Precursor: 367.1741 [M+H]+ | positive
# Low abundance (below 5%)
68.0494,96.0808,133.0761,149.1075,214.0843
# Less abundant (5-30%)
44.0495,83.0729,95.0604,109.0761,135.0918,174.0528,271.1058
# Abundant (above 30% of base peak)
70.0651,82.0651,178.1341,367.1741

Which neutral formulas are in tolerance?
C18H21F3N4O (+0.2 ppm), C14H26F4O6 (+0.7 ppm), C17H32Cl2N2S (+1.4 ppm), C16H26F3N2O2P (-4.3 ppm); 34 CHNOPSFCl formulas within 5 ppm
Q: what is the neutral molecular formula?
C18H21F3N4O
Peak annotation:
178.1341 C10H16N3+; 82.0651 C5H8N+; 70.0651 C4H8N+
Structural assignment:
Cn1nccc1C1CCCN(CC(=O)Nc2cccc(C(F)(F)F)c2)C1
MS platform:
Orbitrap ID-X
Which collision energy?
NCE 20/30/45/60 merged
